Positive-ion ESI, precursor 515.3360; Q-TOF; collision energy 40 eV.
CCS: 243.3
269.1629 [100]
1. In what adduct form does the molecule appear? [2M+Na]+
2. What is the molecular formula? C15H22N2O
3. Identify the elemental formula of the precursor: C30H44N4NaO2+
4. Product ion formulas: 269.1629 C15H22N2NaO+
